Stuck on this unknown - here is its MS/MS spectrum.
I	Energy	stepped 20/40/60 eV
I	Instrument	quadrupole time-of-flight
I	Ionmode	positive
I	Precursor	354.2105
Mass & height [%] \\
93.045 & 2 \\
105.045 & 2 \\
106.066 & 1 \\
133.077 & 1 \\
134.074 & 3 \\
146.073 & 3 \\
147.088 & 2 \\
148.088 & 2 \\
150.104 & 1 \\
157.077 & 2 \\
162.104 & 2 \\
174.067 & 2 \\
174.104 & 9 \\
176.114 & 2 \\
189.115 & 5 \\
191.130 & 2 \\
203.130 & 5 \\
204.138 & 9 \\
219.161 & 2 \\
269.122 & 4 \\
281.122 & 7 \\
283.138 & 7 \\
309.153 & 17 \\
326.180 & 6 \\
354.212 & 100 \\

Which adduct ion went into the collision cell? [M+H]+
Identify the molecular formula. C17H25F2N5O
SMILES: Cc1nc(C(=O)N2CCC(F)(F)C2)nc(N2CCC(N(C)C)C2)c1C
